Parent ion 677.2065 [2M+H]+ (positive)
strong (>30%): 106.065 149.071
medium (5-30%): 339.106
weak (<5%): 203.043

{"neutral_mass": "338.0991", "formula": "C15H13F3N4O2", "fragments": "339.106 C15H14F3N4O2+; 203.043 C8H6F3N2O+; 149.071 C8H9N2O+; 106.065 C7H8N+", "smiles": "NC(=O)Nc1ccc(CNC(=O)c2ccc(C(F)(F)F)cn2)cc1", "name": "N-{[4-(carbamoylamino)phenyl]methyl}-5-(trifluoromethyl)pyridine-2-carboxamide", "instrument": "Bruker timsTOF Pro 2", "collision_energy": "20/40/60 eV combined", "ccs": "253.6"}
